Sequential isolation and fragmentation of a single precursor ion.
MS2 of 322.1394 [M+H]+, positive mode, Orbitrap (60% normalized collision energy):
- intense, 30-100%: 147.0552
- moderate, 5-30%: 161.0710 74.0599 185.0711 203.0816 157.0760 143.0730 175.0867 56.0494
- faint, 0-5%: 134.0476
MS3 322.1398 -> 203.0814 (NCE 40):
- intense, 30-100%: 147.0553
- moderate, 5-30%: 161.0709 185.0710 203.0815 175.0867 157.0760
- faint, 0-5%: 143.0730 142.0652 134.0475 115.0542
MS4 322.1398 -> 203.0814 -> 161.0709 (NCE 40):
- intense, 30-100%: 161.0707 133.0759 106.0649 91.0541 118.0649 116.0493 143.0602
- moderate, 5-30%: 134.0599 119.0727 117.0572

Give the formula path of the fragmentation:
C15H20N3O5+ -(C4H9NO3)-> C11H11N2O2+ -(C2H2O)-> C9H9N2O+
1. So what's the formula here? C15H19N3O5
2. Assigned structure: CC(O)(CNC(=O)CCCc1ccc2[nH]c(=O)[nH]c2c1)C(=O)O
